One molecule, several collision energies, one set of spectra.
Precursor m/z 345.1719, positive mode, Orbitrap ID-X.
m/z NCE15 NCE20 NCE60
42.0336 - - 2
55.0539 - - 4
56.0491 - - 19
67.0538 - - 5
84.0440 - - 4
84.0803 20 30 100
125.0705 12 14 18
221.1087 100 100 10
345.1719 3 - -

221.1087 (C12H14FN2O+) is most intense at low collision energy but is overtaken by 84.0803 (C5H10N+) at high collision energy.
1. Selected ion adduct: [M+H]+
2. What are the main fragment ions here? 221.1087 C12H14FN2O+; 125.0705 C6H9N2O+; 84.0803 C5H10N+; 56.0491 C3H6N+
3. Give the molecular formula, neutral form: C18H21FN4O2
4. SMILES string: Cc1cc(OC2CCCN(C(=O)Nc3ccc(F)cc3)C2)nc(C)n1
